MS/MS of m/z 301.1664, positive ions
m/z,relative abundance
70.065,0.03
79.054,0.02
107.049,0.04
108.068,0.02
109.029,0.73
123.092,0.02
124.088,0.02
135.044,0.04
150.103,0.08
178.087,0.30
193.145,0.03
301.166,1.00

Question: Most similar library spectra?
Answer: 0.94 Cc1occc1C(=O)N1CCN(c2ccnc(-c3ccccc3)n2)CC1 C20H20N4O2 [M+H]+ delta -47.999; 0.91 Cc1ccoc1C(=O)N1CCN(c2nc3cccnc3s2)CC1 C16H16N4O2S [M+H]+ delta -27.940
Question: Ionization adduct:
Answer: [M+H]+
Question: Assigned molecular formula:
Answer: C16H20N4O2
Question: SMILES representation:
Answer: N1(c2cc(C)nc(C)n2)CCN(C(=O)c2ccoc2C)CC1
Question: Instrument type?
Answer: Bruker timsTOF Pro 2
Question: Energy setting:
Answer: stepped 20/40/60 eV
Question: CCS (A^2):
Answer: 175.6
